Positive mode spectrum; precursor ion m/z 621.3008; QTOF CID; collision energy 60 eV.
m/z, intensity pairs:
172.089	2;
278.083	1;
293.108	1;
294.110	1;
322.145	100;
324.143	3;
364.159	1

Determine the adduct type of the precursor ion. [2M+Na]+
Suggest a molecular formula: C15H25NO3S
What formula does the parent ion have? C30H50N2NaO6S2+
What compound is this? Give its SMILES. CCOc1cc(C)c(C(C)C)cc1S(=O)(=O)NC(C)C
